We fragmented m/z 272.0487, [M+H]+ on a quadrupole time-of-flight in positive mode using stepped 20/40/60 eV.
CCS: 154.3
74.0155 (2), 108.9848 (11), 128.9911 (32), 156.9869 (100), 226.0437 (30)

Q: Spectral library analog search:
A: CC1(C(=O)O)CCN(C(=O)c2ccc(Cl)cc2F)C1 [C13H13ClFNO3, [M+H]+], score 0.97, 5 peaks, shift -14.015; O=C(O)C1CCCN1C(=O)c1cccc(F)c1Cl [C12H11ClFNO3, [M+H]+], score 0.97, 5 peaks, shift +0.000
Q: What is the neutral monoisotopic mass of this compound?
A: 271.0411
Q: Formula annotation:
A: C12H11ClFNO3
Q: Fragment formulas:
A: 226.0437 C11H10ClFNO+; 156.9869 C7H3ClFO+; 128.9911 C6H3ClF+
Q: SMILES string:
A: O=C(O)C1CCCN1C(=O)c1cc(Cl)ccc1F
